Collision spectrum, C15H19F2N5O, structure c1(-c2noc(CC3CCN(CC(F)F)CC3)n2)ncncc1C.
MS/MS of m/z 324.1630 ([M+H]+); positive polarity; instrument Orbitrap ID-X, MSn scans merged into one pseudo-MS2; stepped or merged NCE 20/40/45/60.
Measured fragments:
mass  Relative intensity  label
65.0196  18  C2H3F2+
66.0337  6  C4H4N+
67.0541  5  C5H7+
80.0494  13  C5H6N+
92.0305  9  C3H4F2N+
94.0650  8  C6H8N+
95.0728  7
126.0712  5  C7H9FN+
135.0664  18  C6H7N4+
144.0618  4
146.0774  100  C7H10F2N+
324.1631  41  C15H20F2N5O+
